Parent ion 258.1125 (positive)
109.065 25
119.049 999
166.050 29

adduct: [M+H]+
formula: C15H15NO3
fragments: 119.049 C8H7O+
rdbe: 9
smiles: Cc1ccc(C(=O)c2ccc(CC(=O)O)n2C)cc1
name: tolmetin
instrument: Orbitrap ID-X
collision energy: NCE 30%
